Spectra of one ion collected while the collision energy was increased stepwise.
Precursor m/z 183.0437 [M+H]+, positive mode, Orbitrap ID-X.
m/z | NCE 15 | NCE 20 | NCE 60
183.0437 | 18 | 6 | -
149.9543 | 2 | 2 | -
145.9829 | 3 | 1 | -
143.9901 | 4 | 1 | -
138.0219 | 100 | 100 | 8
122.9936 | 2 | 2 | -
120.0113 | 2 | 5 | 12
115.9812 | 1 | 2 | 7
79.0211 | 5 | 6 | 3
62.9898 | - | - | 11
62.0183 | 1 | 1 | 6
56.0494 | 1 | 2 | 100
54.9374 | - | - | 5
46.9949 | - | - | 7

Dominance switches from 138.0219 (C3H8NO3S+) to 56.0494 (C3H6N+) across the collision energy range.
formula	C4H10N2O4S
class	Organic sulfonic acids and derivatives / Organosulfonic acids and derivatives
smiles	C(CS(=O)(=O)O)NCC(N)=O
